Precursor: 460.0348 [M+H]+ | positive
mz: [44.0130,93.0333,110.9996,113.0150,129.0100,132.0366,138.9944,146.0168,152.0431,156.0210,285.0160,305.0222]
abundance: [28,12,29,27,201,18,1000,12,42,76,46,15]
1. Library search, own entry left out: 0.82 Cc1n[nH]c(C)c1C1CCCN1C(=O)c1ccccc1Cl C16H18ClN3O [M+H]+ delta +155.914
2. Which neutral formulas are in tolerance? C18H11Cl2F4N5O (-0.3 ppm), C18H7F6N3O5 (-3.2 ppm), C20H14ClN3O6S (-3.6 ppm); 184 CHNOPSFCl formulas within 5 ppm
3. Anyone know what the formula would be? C18H11Cl2F4N5O
4. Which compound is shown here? Parimifasor
5. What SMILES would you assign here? O=C(NC(=Nc1cc(C(F)(F)F)[nH]n1)Nc1cc(F)cc(Cl)c1)c1cccc(Cl)c1
6. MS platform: Orbitrap ID-X
7. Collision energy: 60% (normalized)
